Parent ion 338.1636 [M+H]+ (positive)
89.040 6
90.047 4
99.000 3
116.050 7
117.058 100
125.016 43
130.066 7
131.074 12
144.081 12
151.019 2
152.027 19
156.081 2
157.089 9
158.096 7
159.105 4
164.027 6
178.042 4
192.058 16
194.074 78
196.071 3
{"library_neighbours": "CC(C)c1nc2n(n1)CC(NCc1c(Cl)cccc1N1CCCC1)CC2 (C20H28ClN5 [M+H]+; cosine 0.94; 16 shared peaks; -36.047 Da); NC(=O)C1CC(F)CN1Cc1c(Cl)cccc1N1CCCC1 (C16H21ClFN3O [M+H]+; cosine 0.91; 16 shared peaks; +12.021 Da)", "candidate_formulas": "C17H24ClN3O2 (+1.8 ppm), C16H24N3O3P (+2.4 ppm), C13H22F3N5S (+4.5 ppm); 38 CHNOPSFCl formulas within 10 ppm", "formula": "C17H24ClN3O2", "precursor_ion": "C17H25ClN3O2+", "diagnostic_ions": "125.016 = chlorobenzyl", "name": "(2S,4S)-1-{[2-chloro-6-(pyrrolidin-1-yl)phenyl]methyl}-4-methoxypyrrolidine-2-carboxamide", "smiles": "c1cc(Cl)c(CN2CC(OC)CC2C(N)=O)c(N2CCCC2)c1", "instrument": "Bruker timsTOF Pro 2", "collision_energy": "60 eV", "ccs": "170.5"}
